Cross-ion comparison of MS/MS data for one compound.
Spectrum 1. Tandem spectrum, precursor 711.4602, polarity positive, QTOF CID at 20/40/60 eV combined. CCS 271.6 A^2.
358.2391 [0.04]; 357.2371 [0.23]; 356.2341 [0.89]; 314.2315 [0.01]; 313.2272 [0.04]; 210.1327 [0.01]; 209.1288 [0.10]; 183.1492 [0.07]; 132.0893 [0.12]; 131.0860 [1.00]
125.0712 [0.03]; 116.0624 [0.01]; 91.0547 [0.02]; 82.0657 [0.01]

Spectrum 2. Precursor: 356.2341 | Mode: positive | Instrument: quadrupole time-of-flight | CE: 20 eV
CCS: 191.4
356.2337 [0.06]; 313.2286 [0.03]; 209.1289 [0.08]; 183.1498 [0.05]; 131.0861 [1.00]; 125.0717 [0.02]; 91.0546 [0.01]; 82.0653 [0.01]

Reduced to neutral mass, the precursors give 355.2265 from 711.4602 as [2M+H]+, 355.2268 from 356.2341 as [M+H]+.
{"formula": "C21H29N3O2", "fragments": "from the [M+H]+ precursor, 209.1289 C11H17N2O2+, 183.1498 C10H19N2O+, 131.0861 C10H11+", "smiles": "O=C(NCc1ccc(C2CC2)cc1)N1CCC(N2CCCCC2=O)CC1"}
